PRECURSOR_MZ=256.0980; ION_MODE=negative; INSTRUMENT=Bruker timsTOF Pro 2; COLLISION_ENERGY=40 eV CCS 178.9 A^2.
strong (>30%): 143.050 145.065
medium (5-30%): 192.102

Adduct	[M-H]-
Formula	C15H15NO3
Fragments	192.102 C11H14NO2-, 145.065 C10H9O-, 143.050 C10H7O-
Groups	amide, phenol, benzene ring, furan
Smiles	c1(C(=O)NC2CCCc3c(O)cccc32)ccoc1
